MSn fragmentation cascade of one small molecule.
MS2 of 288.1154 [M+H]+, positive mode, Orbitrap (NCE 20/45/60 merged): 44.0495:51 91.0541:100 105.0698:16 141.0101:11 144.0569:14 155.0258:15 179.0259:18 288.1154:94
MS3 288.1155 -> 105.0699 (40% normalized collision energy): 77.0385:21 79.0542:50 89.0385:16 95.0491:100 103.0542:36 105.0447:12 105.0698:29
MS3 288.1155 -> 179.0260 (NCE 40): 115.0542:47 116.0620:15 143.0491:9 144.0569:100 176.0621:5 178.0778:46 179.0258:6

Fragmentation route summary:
C17H19ClNO+ -(C9H10ClNO)-> C8H9+
C17H19ClNO+ -(C7H11N)-> C10H8ClO+
Formula	C17H18ClNO
Name	UNII-UGT5535REQ
Smiles	CN1CCc2cc(Cl)c(O)cc2C(c2ccccc2)C1
